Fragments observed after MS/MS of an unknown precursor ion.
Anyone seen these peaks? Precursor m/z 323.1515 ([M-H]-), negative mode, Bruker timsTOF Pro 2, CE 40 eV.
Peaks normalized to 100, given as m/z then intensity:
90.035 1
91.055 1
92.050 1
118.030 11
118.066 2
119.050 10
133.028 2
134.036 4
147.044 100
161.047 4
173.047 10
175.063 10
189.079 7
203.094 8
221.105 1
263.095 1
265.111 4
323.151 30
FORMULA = C18H20N4O2
NAME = 5-[(2-phenyl-1,4-oxazepan-4-yl)methyl]-4H,7H-pyrazolo[1,5-a]pyrimidin-7-one
SMILES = O=c1cc(CN2CCCOC(c3ccccc3)C2)[nH]c2ccnn12
